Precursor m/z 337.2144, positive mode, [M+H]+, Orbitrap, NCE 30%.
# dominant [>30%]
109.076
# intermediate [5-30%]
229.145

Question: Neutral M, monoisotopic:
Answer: 336.2062
Question: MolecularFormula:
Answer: C19H24N6
Question: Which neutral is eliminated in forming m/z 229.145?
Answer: C6H8N2
Question: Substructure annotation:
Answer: tertiary amine, benzene ring, piperidine, pyrazole
Question: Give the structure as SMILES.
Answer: Cc1c(CN2CCC(c3nncn3-c3ccccc3)CC2)cnn1C
Question: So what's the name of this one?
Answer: 1-[(1,5-dimethyl-1H-pyrazol-4-yl)methyl]-4-(4-phenyl-4H-1,2,4-triazol-3-yl)piperidine
